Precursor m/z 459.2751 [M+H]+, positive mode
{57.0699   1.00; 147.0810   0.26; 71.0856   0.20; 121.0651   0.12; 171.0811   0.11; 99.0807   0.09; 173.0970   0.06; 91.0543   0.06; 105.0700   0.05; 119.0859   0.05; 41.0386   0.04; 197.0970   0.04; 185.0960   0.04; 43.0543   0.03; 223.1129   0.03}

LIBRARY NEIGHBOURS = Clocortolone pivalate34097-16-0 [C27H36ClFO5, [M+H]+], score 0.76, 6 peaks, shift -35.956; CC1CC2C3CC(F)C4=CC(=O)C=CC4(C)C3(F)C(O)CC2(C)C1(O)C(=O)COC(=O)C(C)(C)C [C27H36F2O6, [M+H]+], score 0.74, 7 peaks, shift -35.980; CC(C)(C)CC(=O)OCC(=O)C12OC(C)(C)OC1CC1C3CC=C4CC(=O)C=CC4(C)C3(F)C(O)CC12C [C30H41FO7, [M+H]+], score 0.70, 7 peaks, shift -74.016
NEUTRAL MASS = 458.2668
CANDIDATE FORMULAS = C20H36ClFN8O (-1.4 ppm), C27H38O6 (+2.1 ppm), C19H43ClN4O4S (-3.3 ppm); 55 CHNOPSFCl formulas within 5 ppm
FORMULA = C27H38O6
FRAGMENTS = 171.0811 C12H11O+, 147.0810 C10H11O+, 121.0651 C8H9O+, 71.0856 C5H11+, 57.0699 C4H9+
CLASS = Steroids and steroid derivatives / Pregnane steroids
SMILES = CC(C)(C)CC(=O)OCC(=O)C1(O)CCC2C3CCC4=CC(=O)C=CC4(C)C3C(O)CC21C
NAME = prednisolone tebutate
INSTRUMENT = Orbitrap ID-X
COLLISION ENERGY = NCE 60%
